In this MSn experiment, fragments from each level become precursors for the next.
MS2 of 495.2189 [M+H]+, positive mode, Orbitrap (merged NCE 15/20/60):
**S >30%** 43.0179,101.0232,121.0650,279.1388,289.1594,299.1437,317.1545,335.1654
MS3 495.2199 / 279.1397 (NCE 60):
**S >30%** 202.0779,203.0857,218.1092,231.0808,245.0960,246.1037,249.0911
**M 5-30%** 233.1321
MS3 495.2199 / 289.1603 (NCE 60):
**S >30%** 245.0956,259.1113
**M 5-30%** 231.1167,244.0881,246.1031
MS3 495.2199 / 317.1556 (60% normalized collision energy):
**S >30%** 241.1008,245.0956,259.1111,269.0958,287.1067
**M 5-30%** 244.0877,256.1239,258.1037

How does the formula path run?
C26H33F2O7+, minus C8H11FO5 gives C18H22FO2+
C26H33F2O7+, minus C10H10O3 gives C16H23F2O4+
Formula	C26H32F2O7
Class	Steroids and steroid derivatives / Pregnane steroids
Smiles	C1=CC(=O)C=C2C(F)CC3C4CC(C)C(OC(C)=O)(C(=O)COC(C)=O)C4(C)CC(O)C3(F)C12C
Name	Diflorasone diacetate
